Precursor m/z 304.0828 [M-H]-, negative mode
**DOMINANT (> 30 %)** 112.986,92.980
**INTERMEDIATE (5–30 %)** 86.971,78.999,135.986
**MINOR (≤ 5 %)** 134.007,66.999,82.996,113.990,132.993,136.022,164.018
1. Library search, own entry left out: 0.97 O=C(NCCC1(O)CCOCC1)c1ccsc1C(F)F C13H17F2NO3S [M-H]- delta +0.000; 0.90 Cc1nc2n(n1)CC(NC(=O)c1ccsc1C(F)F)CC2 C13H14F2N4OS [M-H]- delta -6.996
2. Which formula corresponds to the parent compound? C13H17F2NO3S
3. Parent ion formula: C13H16F2NO3S-
4. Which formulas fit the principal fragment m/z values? 135.986 C6H2NOS-, 134.007 C7H4NS-, 112.986 C5H2FS-, 92.980 C5HS-
5. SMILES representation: O=C(NCCC1(O)CCCOC1)c1ccsc1C(F)F
6. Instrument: Bruker timsTOF Pro 2
7. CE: 60 eV
8. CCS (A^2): 167.8
